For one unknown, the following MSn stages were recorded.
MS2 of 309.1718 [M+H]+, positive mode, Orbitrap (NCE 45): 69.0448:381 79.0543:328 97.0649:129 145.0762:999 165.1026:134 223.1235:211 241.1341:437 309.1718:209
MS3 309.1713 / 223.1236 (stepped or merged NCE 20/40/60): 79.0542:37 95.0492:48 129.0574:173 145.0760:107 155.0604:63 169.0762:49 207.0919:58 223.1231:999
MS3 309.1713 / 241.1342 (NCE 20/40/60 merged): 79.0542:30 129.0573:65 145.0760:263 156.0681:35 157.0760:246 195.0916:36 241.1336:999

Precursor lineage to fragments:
C18H21N4O+, minus C3H6N2O gives C15H15N2+
C18H21N4O+, minus C3H4N2 gives C15H17N2O+
1. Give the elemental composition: C18H20N4O
2. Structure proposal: OC1CC(Cn2cccn2)CC1Nc1ccnc2ccccc12
